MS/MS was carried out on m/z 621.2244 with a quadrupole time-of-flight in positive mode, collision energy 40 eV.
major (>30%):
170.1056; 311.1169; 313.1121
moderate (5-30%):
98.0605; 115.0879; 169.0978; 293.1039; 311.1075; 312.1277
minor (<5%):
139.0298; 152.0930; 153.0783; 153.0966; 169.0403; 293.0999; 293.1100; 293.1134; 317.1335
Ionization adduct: [2M+H]+
What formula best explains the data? C15H19ClN2O3
Fragment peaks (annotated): 170.1056 C8H14N2O2+, 169.0978 C8H13N2O2+, 115.0879 C5H11N2O+, 98.0605 C5H8NO+
What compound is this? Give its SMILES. C1(NC(=O)C(C)Oc2ccc(Cl)cc2C)CCC(=O)NC1
Chemical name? 2-(4-chloro-2-methylphenoxy)-N-(6-oxopiperidin-3-yl)propanamide
